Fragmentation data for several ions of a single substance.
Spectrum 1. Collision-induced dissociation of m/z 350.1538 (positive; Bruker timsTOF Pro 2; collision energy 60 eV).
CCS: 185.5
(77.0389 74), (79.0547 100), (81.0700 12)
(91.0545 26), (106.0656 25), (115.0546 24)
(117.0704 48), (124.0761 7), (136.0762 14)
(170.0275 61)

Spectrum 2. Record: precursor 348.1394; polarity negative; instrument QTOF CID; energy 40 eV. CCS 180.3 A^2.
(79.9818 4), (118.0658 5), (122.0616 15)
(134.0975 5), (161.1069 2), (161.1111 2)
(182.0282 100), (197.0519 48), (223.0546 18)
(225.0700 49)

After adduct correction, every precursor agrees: 349.1465 from 350.1538 as [M+H]+; 349.1467 from 348.1394 as [M-H]-.
Formula	C17H23N3O3S
Fragments	from the [M-H]- precursor, 225.0700 C10H13N2O2S-, 197.0519 C9H11NO2S-, 182.0282 C8H8NO2S-, 134.0975 C9H12N-, 122.0616 C7H8NO-
Smiles	CCC(NCc1noc2c1CCCC2)c1cccc(S(N)(=O)=O)c1
Name	3-(1-{[(4,5,6,7-tetrahydro-1,2-benzoxazol-3-yl)methyl]amino}propyl)benzene-1-sulfonamide
